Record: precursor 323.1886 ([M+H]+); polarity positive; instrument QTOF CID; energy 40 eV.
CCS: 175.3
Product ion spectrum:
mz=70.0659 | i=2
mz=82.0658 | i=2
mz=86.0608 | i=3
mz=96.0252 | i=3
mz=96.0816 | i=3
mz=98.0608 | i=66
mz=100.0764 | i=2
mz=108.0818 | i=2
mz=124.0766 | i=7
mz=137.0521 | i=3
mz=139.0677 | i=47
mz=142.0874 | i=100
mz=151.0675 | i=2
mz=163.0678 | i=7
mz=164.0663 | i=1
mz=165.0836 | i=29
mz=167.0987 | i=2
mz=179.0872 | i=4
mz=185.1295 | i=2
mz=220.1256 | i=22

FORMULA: C16H23FN4O2
SMILES: O=C1CCCN1CC(O)CN1CCN(c2ccc(F)cn2)CC1
